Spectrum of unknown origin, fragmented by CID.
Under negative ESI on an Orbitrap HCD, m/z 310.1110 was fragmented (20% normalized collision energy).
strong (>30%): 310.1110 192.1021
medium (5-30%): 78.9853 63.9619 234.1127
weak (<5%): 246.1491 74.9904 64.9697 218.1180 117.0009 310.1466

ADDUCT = [M-H]-
FORMULA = C15H21NO4S
SMILES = CCCCOc1ccc(C(=O)NC2CCS(=O)(=O)C2)cc1
